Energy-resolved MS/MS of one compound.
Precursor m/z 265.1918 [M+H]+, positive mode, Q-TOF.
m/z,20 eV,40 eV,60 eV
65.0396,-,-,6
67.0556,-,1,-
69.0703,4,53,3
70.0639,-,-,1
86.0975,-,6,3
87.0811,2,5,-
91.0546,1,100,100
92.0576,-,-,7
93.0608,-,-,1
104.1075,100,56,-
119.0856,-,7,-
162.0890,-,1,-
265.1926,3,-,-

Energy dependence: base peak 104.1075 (C5H14NO+) at low CE -> 91.0546 (C7H7+) at high CE.
{"fragments": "104.1075 C5H14NO+, 91.0546 C7H7+, 69.0703 C5H9+", "formula": "C15H24N2O2", "smiles": "CC(CNC(=O)NC(CO)C(C)C)c1ccccc1"}
